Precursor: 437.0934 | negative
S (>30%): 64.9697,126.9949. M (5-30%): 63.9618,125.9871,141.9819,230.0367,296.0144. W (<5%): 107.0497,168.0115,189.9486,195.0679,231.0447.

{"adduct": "[M-H]-", "formula": "C20H23ClN2O5S", "fragments": "296.0144 C13H11ClNO3S-; 64.9697 HO2S-; 63.9618 O2S-", "groups": "amide, sulfonamide, benzene ring, aryl chloride", "smiles": "O=C(COc1ccc(S(=O)(=O)NCc2ccccc2)cc1Cl)NCC1CCCO1", "instrument": "Orbitrap ID-X", "collision_energy": "60% (normalized)"}
